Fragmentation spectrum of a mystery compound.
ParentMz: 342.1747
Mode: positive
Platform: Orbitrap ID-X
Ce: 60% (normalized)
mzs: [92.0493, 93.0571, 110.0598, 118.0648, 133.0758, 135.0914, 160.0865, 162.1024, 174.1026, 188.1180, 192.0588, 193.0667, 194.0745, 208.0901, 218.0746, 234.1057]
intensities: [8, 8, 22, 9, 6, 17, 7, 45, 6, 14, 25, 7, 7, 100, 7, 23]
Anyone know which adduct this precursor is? [M+H]+
MolecularFormula: C18H23N5S
Please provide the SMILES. CSc1nc(C2CC2)cc(N2CCN(Cc3ccccn3)CC2)n1
